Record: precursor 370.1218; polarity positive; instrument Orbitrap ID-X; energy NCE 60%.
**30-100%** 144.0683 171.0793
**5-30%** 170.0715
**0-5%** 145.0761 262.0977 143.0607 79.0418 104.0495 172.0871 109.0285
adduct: [M+H]+
formula: C19H19N3O3S
smiles: c1ccc(-c2cccc(NS(=O)(=O)c3ccc(OCCC)cc3)n2)cn1
